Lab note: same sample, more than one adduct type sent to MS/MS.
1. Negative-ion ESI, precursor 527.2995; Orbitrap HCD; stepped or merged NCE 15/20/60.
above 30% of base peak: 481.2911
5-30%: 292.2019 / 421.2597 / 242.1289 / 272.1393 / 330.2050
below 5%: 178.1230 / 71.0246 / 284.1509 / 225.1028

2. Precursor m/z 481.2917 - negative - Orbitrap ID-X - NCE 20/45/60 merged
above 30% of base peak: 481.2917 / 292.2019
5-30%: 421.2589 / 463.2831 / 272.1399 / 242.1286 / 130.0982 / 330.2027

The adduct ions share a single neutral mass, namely 482.3013 from 527.2995 as [M+HCOO]-, 482.2990 from 481.2917 as [M-H]-.
{"formula": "C26H38N6O3", "fragments": "from the [M+HCOO]- precursor, 481.2911 C26H37N6O3-; 421.2597 C25H33N4O2-; 292.2019 C16H26N3O2-; 272.1393 C15H18N3O2-; 242.1289 C14H16N3O-", "class": "Amino acids, peptides, and analogues", "smiles": "NC(=O)C(Cc1ccccc1)NC(=O)C(CCCN=C(N)N)NC(=O)C12CC3CC(CC(C3)C1)C2"}
